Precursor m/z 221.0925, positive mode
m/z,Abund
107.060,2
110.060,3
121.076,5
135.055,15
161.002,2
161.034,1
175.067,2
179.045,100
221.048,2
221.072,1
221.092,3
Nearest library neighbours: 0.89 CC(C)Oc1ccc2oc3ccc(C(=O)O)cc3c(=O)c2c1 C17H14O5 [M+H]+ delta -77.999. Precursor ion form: [M+H]+. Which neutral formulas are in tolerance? C11H12N2O3 (+2.0 ppm), C9H14F2N2S (+2.9 ppm), C8H13FN2O4 (-3.2 ppm). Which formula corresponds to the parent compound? C11H12N2O3. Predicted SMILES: c1(=O)[nH]c2ccc(C(=O)O)cc2n1C(C)C. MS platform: Orbitrap ID-X. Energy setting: NCE 30%.
